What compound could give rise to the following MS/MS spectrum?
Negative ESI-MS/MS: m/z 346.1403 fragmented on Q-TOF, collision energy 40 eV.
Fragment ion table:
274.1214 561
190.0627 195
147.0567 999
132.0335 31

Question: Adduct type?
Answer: [M-H]-
Question: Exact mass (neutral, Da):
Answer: 347.1481
Question: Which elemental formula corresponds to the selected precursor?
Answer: C17H20N3O5-
Question: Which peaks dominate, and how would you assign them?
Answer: 274.1214 C14H16N3O3-, 190.0627 C9H8N3O2-, 147.0567 C8H7N2O-, 132.0335 C7H4N2O-
Question: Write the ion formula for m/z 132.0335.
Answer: C7H4N2O-
Question: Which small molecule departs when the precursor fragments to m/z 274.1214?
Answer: C3H4O2
Question: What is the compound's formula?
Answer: C17H21N3O5
Question: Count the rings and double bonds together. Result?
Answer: 9
Question: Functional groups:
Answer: carboxylic acid; amide; benzene ring; imidazole
Question: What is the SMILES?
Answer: c1(C(=O)N(CCC(=O)O)CC2CCCO2)ccc2[nH]c(=O)n(C)c2c1
Question: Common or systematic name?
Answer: 3-[1-(3-methyl-2-oxo-2,3-dihydro-1H-1,3-benzodiazol-5-yl)-N-[(oxolan-2-yl)methyl]formamido]propanoic acid
